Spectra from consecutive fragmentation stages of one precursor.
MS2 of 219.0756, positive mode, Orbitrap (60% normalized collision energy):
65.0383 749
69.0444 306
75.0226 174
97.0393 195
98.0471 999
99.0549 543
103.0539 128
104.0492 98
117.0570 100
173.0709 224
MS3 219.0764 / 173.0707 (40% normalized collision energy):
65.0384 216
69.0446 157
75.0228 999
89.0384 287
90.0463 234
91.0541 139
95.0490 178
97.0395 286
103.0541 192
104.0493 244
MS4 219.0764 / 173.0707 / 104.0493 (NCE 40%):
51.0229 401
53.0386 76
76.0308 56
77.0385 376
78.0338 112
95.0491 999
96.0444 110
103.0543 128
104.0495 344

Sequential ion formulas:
C11H11N2O3+, minus CH2O2 gives C10H9N2O+
Question: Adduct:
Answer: [M+H]+
Question: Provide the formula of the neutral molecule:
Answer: C11H10N2O3
Question: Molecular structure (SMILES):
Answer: Cn1ccnc1Oc1cccc(C(=O)O)c1
Question: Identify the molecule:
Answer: 3-[(1-methyl-1h-imidazol-2-yl)oxy]benzoic acid
